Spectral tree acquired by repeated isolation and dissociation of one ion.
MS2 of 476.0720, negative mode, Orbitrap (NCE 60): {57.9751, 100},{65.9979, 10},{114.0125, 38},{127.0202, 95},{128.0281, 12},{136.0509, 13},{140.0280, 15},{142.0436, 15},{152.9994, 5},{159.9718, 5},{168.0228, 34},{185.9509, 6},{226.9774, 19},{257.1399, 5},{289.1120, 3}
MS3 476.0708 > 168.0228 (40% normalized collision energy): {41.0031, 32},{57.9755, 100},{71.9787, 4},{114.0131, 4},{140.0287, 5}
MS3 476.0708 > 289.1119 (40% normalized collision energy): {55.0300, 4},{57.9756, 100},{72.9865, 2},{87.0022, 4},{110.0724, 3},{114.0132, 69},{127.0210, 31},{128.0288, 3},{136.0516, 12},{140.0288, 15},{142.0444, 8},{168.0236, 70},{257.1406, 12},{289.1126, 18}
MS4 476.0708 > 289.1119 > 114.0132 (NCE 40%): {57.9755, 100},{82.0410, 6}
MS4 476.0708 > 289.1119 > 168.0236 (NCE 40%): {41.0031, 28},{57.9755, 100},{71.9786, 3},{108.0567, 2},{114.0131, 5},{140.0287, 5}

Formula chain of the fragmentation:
C21H20Cl2N5O2S- -(C13H13ClN4OS)-> C8H7ClNO-
1. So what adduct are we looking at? [M-H]-
2. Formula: C21H21Cl2N5O2S
3. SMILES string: C(=O)(CSc1nnc(CC(=O)Nc2ccc(Cl)c(Cl)c2)n1C)NC(C)c1ccccc1
